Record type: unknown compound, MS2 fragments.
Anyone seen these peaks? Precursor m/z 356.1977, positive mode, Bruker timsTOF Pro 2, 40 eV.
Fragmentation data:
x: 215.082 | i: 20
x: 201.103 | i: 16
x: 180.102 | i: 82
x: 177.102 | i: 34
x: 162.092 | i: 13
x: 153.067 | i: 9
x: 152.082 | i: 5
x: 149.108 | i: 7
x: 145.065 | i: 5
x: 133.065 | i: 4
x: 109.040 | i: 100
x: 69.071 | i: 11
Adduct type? [M+H]+
Neutral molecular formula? C20H25N3O3
Assigned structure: Cc1cc(C(=O)N2CCOC(c3cccc(O)c3)C2)nn1C(C)C1CC1
Known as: 3-{4-[1-(1-cyclopropylethyl)-5-methyl-1H-pyrazole-3-carbonyl]morpholin-2-yl}phenol
